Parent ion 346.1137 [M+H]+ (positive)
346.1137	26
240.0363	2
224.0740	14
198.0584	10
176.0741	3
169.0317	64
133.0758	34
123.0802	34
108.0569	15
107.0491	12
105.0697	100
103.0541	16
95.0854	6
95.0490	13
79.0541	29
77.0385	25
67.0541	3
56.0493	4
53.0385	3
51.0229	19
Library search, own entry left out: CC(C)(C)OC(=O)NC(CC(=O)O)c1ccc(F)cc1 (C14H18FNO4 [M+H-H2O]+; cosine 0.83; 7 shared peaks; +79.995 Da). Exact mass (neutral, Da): 345.1069. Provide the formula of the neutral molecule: C15H23NO4S2. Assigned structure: Cc1ccc(C)c(S(=O)(=O)N2CC(S(=O)(=O)CC(C)C)C2)c1. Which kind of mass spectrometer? Orbitrap ID-X, MSn scans merged into one pseudo-MS2. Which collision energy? NCE 20/30/40/60 merged.
